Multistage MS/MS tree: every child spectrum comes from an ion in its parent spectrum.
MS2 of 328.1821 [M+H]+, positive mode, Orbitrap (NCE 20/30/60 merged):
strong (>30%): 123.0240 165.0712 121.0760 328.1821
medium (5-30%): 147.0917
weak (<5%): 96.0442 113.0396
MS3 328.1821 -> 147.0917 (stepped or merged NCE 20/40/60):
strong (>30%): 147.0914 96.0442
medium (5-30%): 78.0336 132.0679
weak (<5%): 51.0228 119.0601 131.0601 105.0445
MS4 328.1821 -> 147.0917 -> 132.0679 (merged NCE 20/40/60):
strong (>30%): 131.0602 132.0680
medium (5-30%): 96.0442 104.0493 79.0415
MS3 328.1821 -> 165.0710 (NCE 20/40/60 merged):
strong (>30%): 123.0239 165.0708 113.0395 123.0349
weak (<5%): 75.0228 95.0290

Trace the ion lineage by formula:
C19H23FN3O+ -(C10H12FNO)-> C9H11N2+ -(CH3)-> C8H8N2+
C19H23FN3O+ -(C9H13N3)-> C10H10FO+
Question: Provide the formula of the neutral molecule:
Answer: C19H22FN3O
Question: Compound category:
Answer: Organic oxygen compounds > Organooxygen compounds > Carbonyl compounds
Question: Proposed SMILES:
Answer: O=C(CCCN1CCN(c2ccccn2)CC1)c1ccc(F)cc1
Question: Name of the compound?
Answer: Azaperone
